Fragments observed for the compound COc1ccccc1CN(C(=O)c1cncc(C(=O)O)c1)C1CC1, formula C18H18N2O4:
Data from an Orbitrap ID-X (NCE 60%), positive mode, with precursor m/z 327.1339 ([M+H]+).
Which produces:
- > 30 %: 91.054 [C7H7+]
- 5–30 %: 152.034 [C7H6NO3+]; 123.031 [C6H5NO2+]; 121.064 [C8H9O+]; 109.064 [C7H9O+]; 93.069 [C7H9+]
